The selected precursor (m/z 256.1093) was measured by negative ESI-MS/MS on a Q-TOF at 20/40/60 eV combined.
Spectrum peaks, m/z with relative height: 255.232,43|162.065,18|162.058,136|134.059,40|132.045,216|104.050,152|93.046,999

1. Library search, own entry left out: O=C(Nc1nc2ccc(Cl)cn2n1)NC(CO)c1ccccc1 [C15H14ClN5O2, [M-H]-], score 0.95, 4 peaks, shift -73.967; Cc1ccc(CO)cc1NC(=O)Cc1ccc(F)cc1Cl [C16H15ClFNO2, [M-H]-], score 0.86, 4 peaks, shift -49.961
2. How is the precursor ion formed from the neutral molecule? [M-H]-
3. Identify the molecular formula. C14H15N3O2
4. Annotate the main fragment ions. 134.059 C8H8NO-, 132.045 C8H6NO-, 104.050 C7H6N-, 93.046 C5H5N2-
5. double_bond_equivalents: 9
6. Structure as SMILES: O=C(Nc1ccncc1)NC(CO)c1ccccc1
